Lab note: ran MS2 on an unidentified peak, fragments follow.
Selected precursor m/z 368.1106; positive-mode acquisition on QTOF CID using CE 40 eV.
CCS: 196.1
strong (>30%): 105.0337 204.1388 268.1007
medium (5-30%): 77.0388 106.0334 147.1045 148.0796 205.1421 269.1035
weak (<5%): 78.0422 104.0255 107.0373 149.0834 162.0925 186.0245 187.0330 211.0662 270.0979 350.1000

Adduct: [M+H]+
Formula: C16H21N3O3S2
Smiles: CCCN(CCC)S(=O)(=O)c1ccc(C(=O)Nc2nccs2)cc1
